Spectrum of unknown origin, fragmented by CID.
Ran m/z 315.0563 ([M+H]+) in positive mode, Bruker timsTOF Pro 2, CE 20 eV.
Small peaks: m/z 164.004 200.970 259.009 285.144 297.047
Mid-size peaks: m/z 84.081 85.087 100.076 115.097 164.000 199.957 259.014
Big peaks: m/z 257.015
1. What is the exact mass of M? 314.0492
2. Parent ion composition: C13H16ClN2O3S+
3. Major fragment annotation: 257.015 C10H10ClN2O2S+; 199.957 C7H3ClNO2S+; 164.004 C7H4N2OS+; 115.097 C6H13NO+; 100.076 C5H10NO+; 85.087 C5H11N+; 84.081 C5H10N+
4. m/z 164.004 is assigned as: C7H4N2OS+
5. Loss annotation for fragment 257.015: C3H6O
6. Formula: C13H15ClN2O3S
7. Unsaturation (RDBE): 7
8. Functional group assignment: nitrile; sulfonamide; benzene ring; morpholine; aryl chloride
9. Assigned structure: CC1CN(S(=O)(=O)c2ccc(C#N)c(Cl)c2)C(C)CO1
10. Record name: 2-chloro-4-[(2,5-dimethylmorpholin-4-yl)sulfonyl]benzonitrile
